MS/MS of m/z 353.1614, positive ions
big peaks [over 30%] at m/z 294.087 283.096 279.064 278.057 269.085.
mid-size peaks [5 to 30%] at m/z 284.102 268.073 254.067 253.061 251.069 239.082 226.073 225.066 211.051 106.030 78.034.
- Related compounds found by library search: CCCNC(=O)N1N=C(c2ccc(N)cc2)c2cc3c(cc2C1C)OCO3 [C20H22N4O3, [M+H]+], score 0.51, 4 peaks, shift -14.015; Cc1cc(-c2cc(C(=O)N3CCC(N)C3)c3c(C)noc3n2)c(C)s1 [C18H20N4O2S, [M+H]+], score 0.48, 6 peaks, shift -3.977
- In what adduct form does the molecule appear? [M+H]+
- Predicted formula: C19H20N4O3
- The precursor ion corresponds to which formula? C19H21N4O3+
- Structure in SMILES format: COc1ccccc1-c1cc(C(=O)N2CCC(N)C2)c2c(C)noc2n1
- Identity: (3R)-1-[6-(2-methoxyphenyl)-3-methyl-[1,2]oxazolo[5,4-b]pyridine-4-carbonyl]pyrrolidin-3-amine
- Instrument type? Bruker timsTOF Pro 2
- CE: 40 eV
- CCS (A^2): 185.6
